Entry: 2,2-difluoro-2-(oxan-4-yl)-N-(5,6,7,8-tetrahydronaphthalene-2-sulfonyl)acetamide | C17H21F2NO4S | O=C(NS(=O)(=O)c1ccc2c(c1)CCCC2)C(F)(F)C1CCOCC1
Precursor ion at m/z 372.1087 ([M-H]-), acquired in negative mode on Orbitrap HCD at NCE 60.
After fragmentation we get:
# > 30 %
41.9981	195.0477	210.0587
# 5–30 %
63.9619	146.0969	147.0810	193.0321	372.1078
# ≤ 5 %
211.0425
